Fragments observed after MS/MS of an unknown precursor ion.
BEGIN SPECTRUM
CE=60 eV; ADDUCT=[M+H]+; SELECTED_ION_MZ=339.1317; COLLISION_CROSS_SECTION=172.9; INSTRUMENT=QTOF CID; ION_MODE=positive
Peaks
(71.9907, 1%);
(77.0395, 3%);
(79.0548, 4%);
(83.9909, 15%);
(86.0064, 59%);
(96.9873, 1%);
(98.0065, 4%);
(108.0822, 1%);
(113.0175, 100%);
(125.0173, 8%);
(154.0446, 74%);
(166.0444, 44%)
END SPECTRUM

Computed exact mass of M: 338.1235. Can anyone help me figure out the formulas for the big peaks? 166.0444 C7H8N3S+, 154.0446 C6H8N3S+, 79.0548 C6H7+, 77.0395 C6H5+. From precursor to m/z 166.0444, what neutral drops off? C8H15NOS. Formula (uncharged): C15H22N4OS2. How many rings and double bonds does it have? 7. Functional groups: secondary amine, thioether, imidazole. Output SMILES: C1CC2(CS1)CC(NCc1c(C)nc3sc(C)nn13)CCO2.
